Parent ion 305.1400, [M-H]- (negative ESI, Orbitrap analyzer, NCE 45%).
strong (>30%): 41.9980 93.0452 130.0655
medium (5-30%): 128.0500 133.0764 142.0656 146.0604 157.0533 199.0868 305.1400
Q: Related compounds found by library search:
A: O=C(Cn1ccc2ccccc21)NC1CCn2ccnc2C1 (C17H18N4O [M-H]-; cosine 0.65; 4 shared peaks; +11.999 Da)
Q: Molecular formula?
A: C18H18N4O
Q: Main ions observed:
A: 199.0868 C12H11N2O-; 157.0533 C10H7NO-; 142.0656 C10H8N-; 133.0764 C8H9N2-; 130.0655 C9H8N-; 128.0500 C9H6N-; 93.0452 C5H5N2-; 41.9980 CNO-
Q: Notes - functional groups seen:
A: amide; benzene ring; pyridine; indole
Q: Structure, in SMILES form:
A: c1cccc2[nH]cc(CC(=O)NC3CN(c4ccccn4)C3)c12
Q: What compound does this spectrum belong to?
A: 2-(1H-indol-3-yl)-N-[1-(pyridin-2-yl)azetidin-3-yl]acetamide
